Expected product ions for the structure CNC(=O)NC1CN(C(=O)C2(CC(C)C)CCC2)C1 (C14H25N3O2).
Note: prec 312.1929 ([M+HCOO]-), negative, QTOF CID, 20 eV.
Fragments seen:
{"masses": [266.1875,209.1663,209.1552,154.1248,267.1852,133.0793],
 "heights": [100,50,8,4,4,2],
 "annotation": ["C14H24N3O2-","C12H21N2O-","","C9H16NO-","","C8H9N2-"]}
